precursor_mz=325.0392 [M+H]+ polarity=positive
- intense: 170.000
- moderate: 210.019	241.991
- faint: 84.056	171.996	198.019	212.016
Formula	C13H10F2N4S2
Fragments	241.991 C10H6F2NS2+; 210.019 C10H6F2NS+
Smiles	Fc1cccc(F)c1-c1csc(CSc2nncn2C)n1
Instrument	Bruker timsTOF Pro 2
Collision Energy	40 eV
Ccs	164.8
